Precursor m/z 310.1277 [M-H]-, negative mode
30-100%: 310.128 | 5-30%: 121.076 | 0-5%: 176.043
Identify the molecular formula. C14H16F3N5. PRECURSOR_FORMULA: C14H15F3N5-. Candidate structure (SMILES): Cc1cc(C(F)(F)F)nc(N2CCC(c3ncc[nH]3)CC2)n1. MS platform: Orbitrap ID-X. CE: NCE 20.
